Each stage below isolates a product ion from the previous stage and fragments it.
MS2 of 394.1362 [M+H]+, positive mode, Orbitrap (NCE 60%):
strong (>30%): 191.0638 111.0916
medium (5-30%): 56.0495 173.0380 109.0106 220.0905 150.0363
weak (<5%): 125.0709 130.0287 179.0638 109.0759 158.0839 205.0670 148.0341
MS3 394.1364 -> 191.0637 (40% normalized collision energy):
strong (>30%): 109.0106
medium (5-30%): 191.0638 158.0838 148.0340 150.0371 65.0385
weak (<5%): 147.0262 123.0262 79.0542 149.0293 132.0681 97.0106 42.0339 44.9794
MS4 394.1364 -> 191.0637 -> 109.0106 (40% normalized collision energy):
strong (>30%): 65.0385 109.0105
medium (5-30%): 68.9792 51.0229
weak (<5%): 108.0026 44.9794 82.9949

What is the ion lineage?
C17H24N5O2S2+ -(C7H13N3O2S)-> C10H11N2S+
formula	C17H23N5O2S2
smiles	Cc1nn(CCNS(=O)(=O)c2c(C)nn(C)c2C)c(C)c1-c1ccsc1
